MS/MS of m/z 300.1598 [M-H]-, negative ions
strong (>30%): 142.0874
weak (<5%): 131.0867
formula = C18H23NO3
precursor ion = C18H22NO3-
groups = carboxylic acid, amide, benzene ring, piperidine
smiles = CC1CCC(C(=O)O)CN1C(=O)Cc1ccc2c(c1)CCC2
instrument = Bruker timsTOF Pro 2
collision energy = 40 eV
ccs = 186.5
